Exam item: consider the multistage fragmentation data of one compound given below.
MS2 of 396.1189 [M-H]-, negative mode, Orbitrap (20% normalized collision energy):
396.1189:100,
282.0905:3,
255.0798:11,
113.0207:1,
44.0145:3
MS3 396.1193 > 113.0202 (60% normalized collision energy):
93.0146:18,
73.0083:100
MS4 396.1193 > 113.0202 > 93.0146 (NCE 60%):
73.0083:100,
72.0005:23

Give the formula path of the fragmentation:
C18H20F2N3O3S- -(C12H17N3O3S)-> C6H3F2- -(FH)-> C6H2F-
{"formula": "C18H21F2N3O3S", "smiles": "CC(C)CN1CCn2cc(S(=O)(=O)NCc3ccc(F)cc3F)cc2C1=O"}
